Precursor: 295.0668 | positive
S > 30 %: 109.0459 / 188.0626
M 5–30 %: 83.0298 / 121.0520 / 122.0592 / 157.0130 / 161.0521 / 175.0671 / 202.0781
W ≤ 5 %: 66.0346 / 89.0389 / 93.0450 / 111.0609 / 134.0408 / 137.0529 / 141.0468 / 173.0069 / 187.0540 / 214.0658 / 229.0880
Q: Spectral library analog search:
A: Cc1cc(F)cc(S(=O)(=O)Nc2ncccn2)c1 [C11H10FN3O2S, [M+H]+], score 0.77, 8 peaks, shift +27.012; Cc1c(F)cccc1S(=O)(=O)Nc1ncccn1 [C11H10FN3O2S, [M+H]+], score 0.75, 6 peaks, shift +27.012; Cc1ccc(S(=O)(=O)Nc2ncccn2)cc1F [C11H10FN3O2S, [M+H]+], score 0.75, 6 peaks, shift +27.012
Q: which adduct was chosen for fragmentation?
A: [M+H]+
Q: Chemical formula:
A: C12H11FN4O2S
Q: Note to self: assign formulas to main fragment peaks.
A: 157.0130 C7H6FOS+; 111.0609 C7H8F+; 109.0459 C7H6F+
Q: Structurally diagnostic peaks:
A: 109.0459 = fluorobenzyl
Q: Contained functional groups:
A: nitrile; sulfonamide; benzene ring; pyrazole; aryl fluoride
Q: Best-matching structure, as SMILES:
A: Cc1ccc(S(=O)(=O)Nc2[nH]nc(C)c2C#N)cc1F
Q: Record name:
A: N-(4-cyano-3-methyl-1H-pyrazol-5-yl)-3-fluoro-4-methylbenzene-1-sulfonamide
Q: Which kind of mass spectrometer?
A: Bruker timsTOF Pro 2
Q: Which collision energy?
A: 40 eV
Q: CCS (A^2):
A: 169.1
